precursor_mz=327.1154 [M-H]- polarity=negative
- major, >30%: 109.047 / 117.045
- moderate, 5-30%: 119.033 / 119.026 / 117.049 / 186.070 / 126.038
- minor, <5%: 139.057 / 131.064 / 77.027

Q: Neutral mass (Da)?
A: 328.1223
Q: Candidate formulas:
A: C18H17FN2O3 (+1.1 ppm), C12H18FN6O2P (+4.2 ppm), C12H22ClFN2O5 (+7.8 ppm), C13H23F3N2S2 (-8.5 ppm); 60 CHNOPSFCl formulas within 10 ppm
Q: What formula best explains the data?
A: C18H17FN2O3
Q: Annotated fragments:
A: 119.033 C8H4F-; 109.047 C7H6F-; 77.027 C5H3N-
Q: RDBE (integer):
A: 11
Q: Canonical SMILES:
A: O=C(O)c1cc(C(=O)N(Cc2ccccc2F)C2CCC2)ccn1
Q: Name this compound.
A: 4-{cyclobutyl[(2-fluorophenyl)methyl]carbamoyl}pyridine-2-carboxylic acid
Q: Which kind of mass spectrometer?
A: Bruker timsTOF Pro 2
Q: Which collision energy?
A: 60 eV
Q: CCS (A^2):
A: 185.4
